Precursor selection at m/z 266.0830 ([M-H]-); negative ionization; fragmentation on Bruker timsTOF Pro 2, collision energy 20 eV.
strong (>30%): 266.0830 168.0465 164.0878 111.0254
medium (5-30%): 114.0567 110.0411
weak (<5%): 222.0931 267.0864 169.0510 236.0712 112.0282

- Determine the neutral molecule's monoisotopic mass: 267.0907
- Top-ranked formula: C13H14FNO4
- State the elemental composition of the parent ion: C13H13FNO4-
- RDBE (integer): 7
- Tentative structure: C(=O)(O)C1CCN(C(=O)COc2cccc(F)c2)C1
